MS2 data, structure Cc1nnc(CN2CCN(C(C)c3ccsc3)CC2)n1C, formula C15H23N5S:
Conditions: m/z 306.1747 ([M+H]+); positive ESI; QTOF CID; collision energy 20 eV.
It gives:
large, above 30% of base peak:
196.1565 [C9H18N5+],209.1117 [C11H17N2S+]
medium, 5-30%:
99.0924 [C5H11N2+],111.0268 [C6H7S+],306.1754 [C15H24N5S+]
CCS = 168.5
